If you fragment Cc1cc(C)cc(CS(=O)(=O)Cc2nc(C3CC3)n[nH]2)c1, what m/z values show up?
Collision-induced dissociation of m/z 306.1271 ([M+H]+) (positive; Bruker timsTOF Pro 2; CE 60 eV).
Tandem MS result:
pico 65.0392 intens. 4 | pico 68.0499 intens. 4 | pico 77.0387 intens. 26 = C6H5+ | pico 78.0465 intens. 5 | pico 79.0545 intens. 11 | pico 91.0544 intens. 92 = C7H7+ | pico 93.0702 intens. 10 = C7H9+ | pico 103.0544 intens. 22 = C8H7+ | pico 104.0623 intens. 24 = C8H8+ | pico 115.0544 intens. 12 | pico 117.0703 intens. 22 = C9H9+ | pico 119.0861 intens. 100 = C9H11+ | pico 123.0793 intens. 7
